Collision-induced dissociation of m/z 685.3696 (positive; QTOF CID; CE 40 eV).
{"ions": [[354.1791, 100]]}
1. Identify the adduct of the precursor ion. [2M+Na]+
2. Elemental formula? C18H25N3O3
3. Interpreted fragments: 354.1791 C18H25N3NaO3+
